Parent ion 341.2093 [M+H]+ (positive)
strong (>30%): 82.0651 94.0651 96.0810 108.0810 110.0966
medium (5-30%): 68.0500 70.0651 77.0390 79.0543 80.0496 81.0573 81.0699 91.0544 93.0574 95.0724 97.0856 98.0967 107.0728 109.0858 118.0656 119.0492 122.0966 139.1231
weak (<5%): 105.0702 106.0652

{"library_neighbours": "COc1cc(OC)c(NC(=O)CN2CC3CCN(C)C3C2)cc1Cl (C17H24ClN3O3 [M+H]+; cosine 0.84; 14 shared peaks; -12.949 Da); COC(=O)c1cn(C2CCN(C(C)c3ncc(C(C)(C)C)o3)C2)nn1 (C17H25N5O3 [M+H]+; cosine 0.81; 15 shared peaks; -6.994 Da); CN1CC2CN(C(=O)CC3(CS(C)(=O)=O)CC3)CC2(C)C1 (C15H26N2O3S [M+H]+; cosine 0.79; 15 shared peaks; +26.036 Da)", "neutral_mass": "340.2012", "formula": "C18H24N6O", "fragments": "110.0966 C7H12N+; 108.0810 C7H10N+; 96.0810 C6H10N+; 94.0651 C6H8N+; 82.0651 C5H8N+", "smiles": "Cc1ccc(-c2nnn(CC(=O)N3CC4CN(C)CC4(C)C3)n2)cc1", "instrument": "Bruker timsTOF Pro 2", "collision_energy": "60 eV", "ccs": "185.7"}
